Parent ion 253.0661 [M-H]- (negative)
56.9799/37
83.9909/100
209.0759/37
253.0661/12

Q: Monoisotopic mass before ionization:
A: 254.0725
Q: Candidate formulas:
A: C11H12ClFN4 (-0.3 ppm), C9H8F2N6O (+2.4 ppm), C11H14N2O3S (+3.4 ppm), C10H16ClFO4 (+5.0 ppm); 14 CHNOPSFCl formulas within 5 ppm
Q: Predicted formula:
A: C11H14N2O3S
Q: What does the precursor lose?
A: CO2 (carbon dioxide) to 209.0759
Q: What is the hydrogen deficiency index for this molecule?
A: 6
Q: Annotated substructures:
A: carboxylic acid; amide; piperidine; thiazole
Q: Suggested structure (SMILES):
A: O=C(O)CC1CCCCN1C(=O)c1cncs1
Q: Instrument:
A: Orbitrap ID-X
Q: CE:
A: stepped or merged NCE 20/30/60
